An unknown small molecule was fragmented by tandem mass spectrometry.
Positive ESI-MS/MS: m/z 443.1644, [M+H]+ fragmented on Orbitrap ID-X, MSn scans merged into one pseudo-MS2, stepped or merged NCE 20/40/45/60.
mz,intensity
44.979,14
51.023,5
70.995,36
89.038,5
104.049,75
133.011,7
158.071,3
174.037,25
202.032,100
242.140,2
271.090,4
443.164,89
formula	C24H22N6OS
smiles	Cc1nc(-c2ccccc2)sc1C(=O)N1CCN(c2ccc(-c3ccncc3)nn2)CC1
